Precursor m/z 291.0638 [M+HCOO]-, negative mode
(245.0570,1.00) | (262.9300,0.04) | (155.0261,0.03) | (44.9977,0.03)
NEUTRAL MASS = 246.0652
CANDIDATE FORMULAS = C9H17ClF2OS (-0.3 ppm), C9H11FN2O5 (+1.6 ppm), C5H16ClN4O3P (+3.0 ppm), C12H16ClFS (+4.3 ppm), C12H10F4O (-4.8 ppm); 15 CHNOPSFCl formulas within 5 ppm
FORMULA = C9H11FN2O5
FRAGMENTS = 245.0570 C9H10FN2O5-; 155.0261 C6H4FN2O2-
RDBE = 5
CLASS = Pyrimidine nucleosides / Pyrimidine 2-deoxyribonucleosides
SMILES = O=c1[nH]c(=O)n(C2CC(O)C(CO)O2)cc1F
NAME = floxuridine
INSTRUMENT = Orbitrap ID-X
COLLISION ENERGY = 15% (normalized)
